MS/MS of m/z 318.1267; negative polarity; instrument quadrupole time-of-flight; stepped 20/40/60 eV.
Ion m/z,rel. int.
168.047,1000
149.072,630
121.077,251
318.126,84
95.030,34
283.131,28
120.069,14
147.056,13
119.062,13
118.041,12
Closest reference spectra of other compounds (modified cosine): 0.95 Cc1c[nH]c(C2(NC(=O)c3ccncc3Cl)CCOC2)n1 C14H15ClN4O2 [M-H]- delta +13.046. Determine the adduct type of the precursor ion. [M-H]-. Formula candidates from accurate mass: C17H22NO3P (+0.8 ppm), C16H18FN3O3 (+2.4 ppm), C11H18F5N3O2 (+6.5 ppm), C9H15F2N9O2 (+7.2 ppm), C11H16F3N7O (-9.0 ppm); 44 CHNOPSFCl formulas within 10 ppm. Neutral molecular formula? C16H18FN3O3. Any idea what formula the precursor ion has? C16H17FN3O3-. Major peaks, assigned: 168.047 C8H7FNO2-; 149.072 C8H9N2O-; 121.077 C7H9N2-. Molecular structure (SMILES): COc1ccc(F)cc1C(=O)NC1(c2nc(C)c[nH]2)CCOC1. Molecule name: 5-fluoro-2-methoxy-N-[3-(4-methyl-1H-imidazol-2-yl)oxolan-3-yl]benzamide.
